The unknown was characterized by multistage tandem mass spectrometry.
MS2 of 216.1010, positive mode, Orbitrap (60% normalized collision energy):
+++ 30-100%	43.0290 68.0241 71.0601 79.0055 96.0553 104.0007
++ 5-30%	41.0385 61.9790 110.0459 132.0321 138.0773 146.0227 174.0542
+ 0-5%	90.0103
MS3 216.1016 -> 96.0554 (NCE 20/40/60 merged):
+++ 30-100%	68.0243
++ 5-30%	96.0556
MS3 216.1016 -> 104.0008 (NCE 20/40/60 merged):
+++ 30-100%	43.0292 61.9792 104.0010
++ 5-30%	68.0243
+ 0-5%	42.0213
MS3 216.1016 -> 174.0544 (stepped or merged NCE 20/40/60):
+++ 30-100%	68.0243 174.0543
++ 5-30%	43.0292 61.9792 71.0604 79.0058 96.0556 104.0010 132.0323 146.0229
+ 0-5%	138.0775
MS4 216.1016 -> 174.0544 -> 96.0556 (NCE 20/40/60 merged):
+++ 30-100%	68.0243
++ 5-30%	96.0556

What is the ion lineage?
C8H15ClN5+ -(C3H6)-> C5H9ClN5+
1. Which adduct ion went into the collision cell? [M+H]+
2. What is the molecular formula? C8H14ClN5
3. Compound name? atrazine
4. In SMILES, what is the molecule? CCNc1nc(Cl)nc(NC(C)C)n1
